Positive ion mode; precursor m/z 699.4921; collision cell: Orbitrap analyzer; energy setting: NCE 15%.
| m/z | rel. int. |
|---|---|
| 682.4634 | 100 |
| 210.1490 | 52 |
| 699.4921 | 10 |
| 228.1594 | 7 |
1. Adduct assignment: [M+NH4]+
2. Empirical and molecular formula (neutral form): C36H63N3O9
3. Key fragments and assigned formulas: 682.4634 C36H64N3O9+
4. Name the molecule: Enniatin A
5. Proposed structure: O1C(=O)C(C(C)CC)N(C)C(=O)C(C(C)C)OC(=O)C(C(C)CC)N(C)C(=O)C(C(C)C)OC(=O)C(C(C)CC)N(C)C(=O)C1C(C)C
